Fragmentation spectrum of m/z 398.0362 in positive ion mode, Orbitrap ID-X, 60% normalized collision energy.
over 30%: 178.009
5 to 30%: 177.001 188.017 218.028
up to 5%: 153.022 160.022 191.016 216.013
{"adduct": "[M+H]+", "neutral_mass": "397.0288", "fragments": "188.017 C10H6NOS+, 160.022 C9H6NS+, 153.022 C7H6ClN2+", "formula": "C19H12ClN3O3S", "groups": "benzene ring, thiazole, aryl chloride", "smiles": "Clc1ccccc1-c1noc(Cc2nc(-c3ccc4c(c3)OCO4)cs2)n1"}
